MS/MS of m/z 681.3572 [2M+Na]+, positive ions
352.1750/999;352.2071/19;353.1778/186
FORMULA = C17H23N5O2
PRECURSOR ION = C34H46N10NaO4+
FRAGMENTS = 352.1750 C17H23N5NaO2+
INSTRUMENT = Bruker timsTOF Pro 2
COLLISION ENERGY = 60 eV
CCS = 275.7
